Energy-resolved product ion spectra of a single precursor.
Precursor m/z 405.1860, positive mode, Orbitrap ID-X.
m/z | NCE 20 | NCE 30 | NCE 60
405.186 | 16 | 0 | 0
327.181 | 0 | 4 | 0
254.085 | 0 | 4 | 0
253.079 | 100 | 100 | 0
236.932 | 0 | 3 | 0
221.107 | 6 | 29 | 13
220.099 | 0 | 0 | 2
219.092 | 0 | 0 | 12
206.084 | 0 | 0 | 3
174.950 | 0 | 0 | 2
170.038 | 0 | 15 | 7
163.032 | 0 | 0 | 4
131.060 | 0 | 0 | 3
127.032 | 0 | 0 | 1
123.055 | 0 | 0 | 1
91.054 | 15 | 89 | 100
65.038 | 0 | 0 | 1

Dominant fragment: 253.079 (C15H13N2S+) at low energy, 91.054 (C7H7+) at high energy.
Which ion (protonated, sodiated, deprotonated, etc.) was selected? [M+H]+
Empirical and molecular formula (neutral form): C22H24N6S
Structure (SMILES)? c1ccc(Cn2c(CSc3nnnn3C3CCCCC3)nc3ccccc32)cc1
